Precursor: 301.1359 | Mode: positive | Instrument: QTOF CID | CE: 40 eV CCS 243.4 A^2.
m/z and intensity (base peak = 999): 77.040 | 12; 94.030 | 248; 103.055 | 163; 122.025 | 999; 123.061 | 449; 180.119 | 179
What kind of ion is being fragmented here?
[M+H]+
Suggest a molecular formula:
C17H17FN2O2
Please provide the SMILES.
O=C(c1cccnc1O)N(CCc1cccc(F)c1)C1CC1
